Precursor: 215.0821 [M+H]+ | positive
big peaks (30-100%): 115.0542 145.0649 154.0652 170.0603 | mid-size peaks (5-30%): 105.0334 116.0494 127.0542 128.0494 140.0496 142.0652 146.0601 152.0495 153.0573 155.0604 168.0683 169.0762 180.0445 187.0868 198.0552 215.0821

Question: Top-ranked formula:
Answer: C12H10N2O2
Question: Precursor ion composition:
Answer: C12H11N2O2+
Question: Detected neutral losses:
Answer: H3N (ammonia) to 198.0552; CO (carbon monoxide) to 187.0868; CH2O2 (formic acid (or H2O + CO)) to 169.0762
Question: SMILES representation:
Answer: Nc1ncc(C(=O)O)cc1-c1ccccc1
Question: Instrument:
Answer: Orbitrap ID-X
Question: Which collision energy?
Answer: NCE 60
